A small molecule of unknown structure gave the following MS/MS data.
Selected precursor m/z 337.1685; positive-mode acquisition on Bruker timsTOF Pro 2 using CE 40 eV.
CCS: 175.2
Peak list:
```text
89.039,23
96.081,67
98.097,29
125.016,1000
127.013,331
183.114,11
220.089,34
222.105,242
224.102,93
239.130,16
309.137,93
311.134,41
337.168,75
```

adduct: [M+H]+
formula: C18H25ClN2O2
smiles: O=C(NCC1CCN(Cc2ccccc2Cl)CC1)C1(O)CCC1
